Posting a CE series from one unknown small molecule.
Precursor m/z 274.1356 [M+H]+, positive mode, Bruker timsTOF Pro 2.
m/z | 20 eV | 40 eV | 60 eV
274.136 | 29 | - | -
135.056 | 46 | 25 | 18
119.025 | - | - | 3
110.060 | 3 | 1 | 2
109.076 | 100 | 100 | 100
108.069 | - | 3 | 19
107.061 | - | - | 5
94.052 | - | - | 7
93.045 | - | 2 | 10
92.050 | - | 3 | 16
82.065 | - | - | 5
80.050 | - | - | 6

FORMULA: C15H16FN3O
SMILES: Cc1cnccc1NC(=O)NCCc1cccc(F)c1
